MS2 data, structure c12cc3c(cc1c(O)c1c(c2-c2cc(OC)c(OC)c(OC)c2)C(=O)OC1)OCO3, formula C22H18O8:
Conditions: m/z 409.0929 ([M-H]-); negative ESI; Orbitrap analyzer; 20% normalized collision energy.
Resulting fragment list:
[[335.054, 2] / [335.092, 8] / [349.071, 3] / [350.079, 20] / [364.094, 5] / [382.069, 2] / [394.068, 2] / [396.084, 2] / [409.092, 100]]
